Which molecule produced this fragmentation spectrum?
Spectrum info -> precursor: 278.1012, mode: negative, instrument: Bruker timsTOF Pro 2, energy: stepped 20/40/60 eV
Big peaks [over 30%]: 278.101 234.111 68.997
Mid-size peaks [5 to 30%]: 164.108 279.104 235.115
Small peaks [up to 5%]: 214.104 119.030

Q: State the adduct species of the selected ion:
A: [M-H]-
Q: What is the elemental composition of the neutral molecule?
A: C12H16F3NO3
Q: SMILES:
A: O=C(O)C1CC1C(=O)NC(C1CCCC1)C(F)(F)F
